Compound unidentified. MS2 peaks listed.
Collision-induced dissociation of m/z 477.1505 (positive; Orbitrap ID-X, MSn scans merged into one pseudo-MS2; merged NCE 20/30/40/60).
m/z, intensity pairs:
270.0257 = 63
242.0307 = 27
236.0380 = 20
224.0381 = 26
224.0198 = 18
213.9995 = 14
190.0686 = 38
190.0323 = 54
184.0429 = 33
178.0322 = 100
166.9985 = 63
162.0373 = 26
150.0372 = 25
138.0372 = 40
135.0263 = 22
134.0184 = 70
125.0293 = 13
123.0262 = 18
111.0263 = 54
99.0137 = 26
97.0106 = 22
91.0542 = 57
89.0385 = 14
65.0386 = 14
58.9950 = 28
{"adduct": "[M+H]+", "formula": "C23H28N2O5S2", "smiles": "C1(=O)C(NC(CCc2ccccc2)C(=O)OCC)CSC(c2cccs2)CN1CC(=O)O", "name": "Temocapril"}
